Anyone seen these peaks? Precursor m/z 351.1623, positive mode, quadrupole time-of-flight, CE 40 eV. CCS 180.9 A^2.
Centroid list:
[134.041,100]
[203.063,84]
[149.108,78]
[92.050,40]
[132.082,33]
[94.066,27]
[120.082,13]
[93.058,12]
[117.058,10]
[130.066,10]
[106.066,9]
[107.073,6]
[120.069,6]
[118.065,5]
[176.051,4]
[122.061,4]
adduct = [M+H]+
fragments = 203.063 C11H8FN2O+, 176.051 C10H7FNO+, 134.041 C8H5FN+, 122.061 C7H8NO+, 118.065 C8H8N+, 94.066 C6H8N+
formula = C20H19FN4O
rdbe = 13
groups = lactam; secondary amine; nitrile; benzene ring; pyridine; aryl fluoride
name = 4-({[(2S,3R)-1-cyclopropyl-5-oxo-2-(pyridin-3-yl)pyrrolidin-3-yl]amino}methyl)-2-fluorobenzonitrile
smiles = N#Cc1ccc(CNC2CC(=O)N(C3CC3)C2c2cccnc2)cc1F
